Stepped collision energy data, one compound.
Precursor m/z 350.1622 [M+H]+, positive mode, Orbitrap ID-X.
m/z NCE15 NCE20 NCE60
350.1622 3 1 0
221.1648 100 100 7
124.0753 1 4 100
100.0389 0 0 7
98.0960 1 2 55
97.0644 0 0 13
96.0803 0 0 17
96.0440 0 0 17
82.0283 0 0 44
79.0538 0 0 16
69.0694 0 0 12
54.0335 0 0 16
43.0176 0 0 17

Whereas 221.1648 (C13H21N2O+) is the most intense fragment under gentle conditions, 124.0753 (C7H10NO+) prevails under harsh ones.
1. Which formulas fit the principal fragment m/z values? 221.1648 C13H21N2O+, 124.0753 C7H10NO+, 98.0960 C6H12N+, 97.0644 C6H9O+, 96.0803 C6H10N+, 96.0440 C5H6NO+, 82.0283 C4H4NO+, 79.0538 C6H7+
2. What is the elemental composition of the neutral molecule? C18H24ClN3O2
3. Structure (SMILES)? CC(C)c1ocnc1CN1CCC(COc2ccncc2Cl)CC1
4. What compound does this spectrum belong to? 3-chloro-4-[(1-{[5-(propan-2-yl)-1,3-oxazol-4-yl]methyl}piperidin-4-yl)methoxy]pyridine
